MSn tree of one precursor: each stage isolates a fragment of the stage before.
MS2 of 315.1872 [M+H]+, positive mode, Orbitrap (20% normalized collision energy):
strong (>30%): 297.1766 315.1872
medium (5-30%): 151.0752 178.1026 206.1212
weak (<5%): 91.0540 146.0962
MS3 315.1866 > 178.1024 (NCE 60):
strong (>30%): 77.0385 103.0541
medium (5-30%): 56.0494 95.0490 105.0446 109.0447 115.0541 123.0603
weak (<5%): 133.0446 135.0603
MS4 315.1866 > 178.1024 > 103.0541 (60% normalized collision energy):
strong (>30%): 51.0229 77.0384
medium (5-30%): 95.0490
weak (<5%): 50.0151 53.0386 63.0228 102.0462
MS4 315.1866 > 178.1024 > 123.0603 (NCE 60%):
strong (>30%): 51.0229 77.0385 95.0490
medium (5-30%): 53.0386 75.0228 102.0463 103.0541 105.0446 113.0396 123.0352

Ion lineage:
C19H24FN2O+ -(C8H11NO)-> C11H13FN+ -(C3H6FN)-> C8H7+
C19H24FN2O+ -(C8H11NO)-> C11H13FN+ -(C3H5N)-> C8H8F+
formula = C19H23FN2O
smiles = OC(CN1CCN(Cc2ccccc2)CC1)c1ccc(F)cc1
